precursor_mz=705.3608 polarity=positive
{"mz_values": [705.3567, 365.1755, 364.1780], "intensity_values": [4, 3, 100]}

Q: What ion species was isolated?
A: [2M+Na]+
Q: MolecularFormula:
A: C18H23N5O2
Q: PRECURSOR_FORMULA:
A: C36H46N10NaO4+
Q: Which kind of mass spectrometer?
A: Bruker timsTOF Pro 2
Q: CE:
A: stepped 20/40/60 eV
Q: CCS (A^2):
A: 255.4
